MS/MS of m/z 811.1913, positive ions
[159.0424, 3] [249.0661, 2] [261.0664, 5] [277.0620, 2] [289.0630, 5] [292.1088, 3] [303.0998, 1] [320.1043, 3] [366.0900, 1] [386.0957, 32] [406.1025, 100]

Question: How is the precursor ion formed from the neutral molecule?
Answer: [2M+H]+
Question: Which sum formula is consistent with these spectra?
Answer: C19H14F3N3O4
Question: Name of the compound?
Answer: N-methyl-6-nitro-2-oxo-N-{[3-(trifluoromethyl)phenyl]methyl}-1,2-dihydroquinoline-4-carboxamide
Question: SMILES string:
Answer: c1(C(=O)N(C)Cc2cccc(C(F)(F)F)c2)cc(=O)[nH]c2ccc([N+](=O)[O-])cc12
Question: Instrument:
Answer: Bruker timsTOF Pro 2
Question: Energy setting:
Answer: 20/40/60 eV combined
Question: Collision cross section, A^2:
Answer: 263.0
